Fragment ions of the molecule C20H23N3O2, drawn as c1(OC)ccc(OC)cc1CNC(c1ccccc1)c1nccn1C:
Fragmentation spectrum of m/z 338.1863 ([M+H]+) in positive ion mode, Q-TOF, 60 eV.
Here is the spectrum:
77.039 0.15; 83.061 0.07; 91.055 0.19; 103.055 0.60; 116.051 0.07; 117.070 0.05; 121.065 0.24; 128.051 0.05; 130.066 1.00; 143.074 0.06; 144.081 0.16; 155.061 0.22; 156.068 0.22; 169.077 0.07; 170.084 0.78; 171.092 0.97
